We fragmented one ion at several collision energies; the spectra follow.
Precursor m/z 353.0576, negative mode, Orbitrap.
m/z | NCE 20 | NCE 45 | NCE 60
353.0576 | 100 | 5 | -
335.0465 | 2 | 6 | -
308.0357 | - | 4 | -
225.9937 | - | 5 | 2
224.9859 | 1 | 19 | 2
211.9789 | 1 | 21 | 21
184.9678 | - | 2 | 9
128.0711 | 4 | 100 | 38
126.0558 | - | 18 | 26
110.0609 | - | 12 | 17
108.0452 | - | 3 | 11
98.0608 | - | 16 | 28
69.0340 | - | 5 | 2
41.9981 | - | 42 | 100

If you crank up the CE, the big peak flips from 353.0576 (C15H15Cl2N4O2-) to 41.9981 (CNO-).
adduct: [M-H]-
fragments: 211.9789 C8H4Cl2N3-; 128.0711 C6H10NO2-; 126.0558 C6H8NO2-; 110.0609 C6H8NO-; 108.0452 C6H6NO-; 98.0608 C5H8NO-; 41.9981 CNO-
formula: C15H16Cl2N4O2
smiles: c12cc(Cl)c(Cl)cc1nc(NCC1(C(N)=O)CCOCC1)cn2
name: 4-{[(6,7-dichloroquinoxalin-2-yl)amino]methyl}oxane-4-carboxamide
